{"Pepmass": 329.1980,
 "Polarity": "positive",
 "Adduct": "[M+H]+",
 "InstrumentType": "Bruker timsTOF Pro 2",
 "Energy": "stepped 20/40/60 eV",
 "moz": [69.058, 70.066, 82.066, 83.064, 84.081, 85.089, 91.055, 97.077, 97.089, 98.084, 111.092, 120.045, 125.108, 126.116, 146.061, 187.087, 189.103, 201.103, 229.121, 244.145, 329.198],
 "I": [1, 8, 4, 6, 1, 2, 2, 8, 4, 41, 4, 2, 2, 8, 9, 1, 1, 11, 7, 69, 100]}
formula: C18H24N4O2
smiles: N#Cc1ccccc1OCCN1CCN(CC(=O)NC2CC2)CC1
